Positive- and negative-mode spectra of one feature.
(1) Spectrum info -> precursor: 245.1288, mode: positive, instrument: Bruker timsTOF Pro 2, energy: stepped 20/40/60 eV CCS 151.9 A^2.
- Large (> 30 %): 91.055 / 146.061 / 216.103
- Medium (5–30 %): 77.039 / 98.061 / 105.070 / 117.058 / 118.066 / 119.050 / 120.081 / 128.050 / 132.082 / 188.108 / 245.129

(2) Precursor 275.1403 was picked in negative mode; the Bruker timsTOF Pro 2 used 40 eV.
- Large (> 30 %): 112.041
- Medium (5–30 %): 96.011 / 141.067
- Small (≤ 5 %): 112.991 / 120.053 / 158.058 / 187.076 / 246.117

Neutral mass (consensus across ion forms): 276.1477 from 245.1288 as [M+H-CH3OH]+; 276.1476 from 275.1403 as [M-H]-
{"formula": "C15H20N2O3", "fragments": "from the [M-H]- precursor, 141.067 C6H9N2O2-, 112.041 C5H6NO2-", "name": "N-{[2-(methoxymethyl)phenyl]methyl}-3-methyl-5-oxopyrrolidine-3-carboxamide", "smiles": "COCc1ccccc1CNC(=O)C1(C)CNC(=O)C1"}
